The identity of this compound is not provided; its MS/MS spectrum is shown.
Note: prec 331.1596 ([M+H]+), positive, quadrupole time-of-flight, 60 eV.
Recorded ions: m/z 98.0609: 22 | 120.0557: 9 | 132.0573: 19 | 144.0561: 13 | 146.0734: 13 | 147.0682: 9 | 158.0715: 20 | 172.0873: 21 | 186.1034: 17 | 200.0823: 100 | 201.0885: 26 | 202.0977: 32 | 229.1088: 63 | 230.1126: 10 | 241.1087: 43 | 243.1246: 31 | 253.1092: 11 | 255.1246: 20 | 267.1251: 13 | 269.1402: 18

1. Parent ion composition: C17H23N4OS+
2. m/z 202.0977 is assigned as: C11H12N3O+
3. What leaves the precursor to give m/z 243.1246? C4H8S
4. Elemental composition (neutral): C17H22N4OS
5. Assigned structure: c1(-c2ccc(N3CCC(CSC)C3)nc2)nc(C)c(C)c(=O)[nH]1
